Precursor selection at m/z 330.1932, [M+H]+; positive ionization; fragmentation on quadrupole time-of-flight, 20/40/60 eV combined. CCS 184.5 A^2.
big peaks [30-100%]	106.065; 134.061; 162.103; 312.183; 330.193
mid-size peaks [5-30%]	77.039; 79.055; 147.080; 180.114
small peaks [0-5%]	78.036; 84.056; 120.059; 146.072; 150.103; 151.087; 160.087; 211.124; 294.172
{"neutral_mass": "329.1852", "precursor_ion": "C17H24N5O2+", "fragments": "312.183 C17H22N5O+; 180.114 C9H14N3O+; 162.103 C9H12N3+; 146.072 C8H8N3+; 134.061 C8H8NO+; 106.065 C7H8N+; 79.055 C6H7+; 77.039 C6H5+", "neutral_losses": "H2O (water) to 312.183", "formula": "C17H23N5O2", "rdbe": "9", "groups": "amide, alcohol, pyridine", "smiles": "OC1CC(c2nncn2C)CC1CNC(=O)c1cncc(CC)c1"}
